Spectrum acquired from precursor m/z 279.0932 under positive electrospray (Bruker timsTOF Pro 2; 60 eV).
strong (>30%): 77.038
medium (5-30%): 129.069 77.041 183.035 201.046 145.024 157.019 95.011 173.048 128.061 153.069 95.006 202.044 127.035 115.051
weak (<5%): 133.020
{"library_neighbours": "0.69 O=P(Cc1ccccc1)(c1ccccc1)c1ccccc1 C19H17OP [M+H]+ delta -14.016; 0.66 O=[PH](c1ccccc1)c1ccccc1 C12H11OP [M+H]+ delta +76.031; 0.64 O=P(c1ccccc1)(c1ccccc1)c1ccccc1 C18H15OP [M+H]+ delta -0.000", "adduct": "[M+H-H2O]+", "formula": "C17H13FN2O2", "diagnostic_ions": "77.038 = phenyl", "rdbe": "12", "smiles": "C=Cc1ccc(C(=O)N2CC(=O)Nc3c(F)cccc32)cc1"}
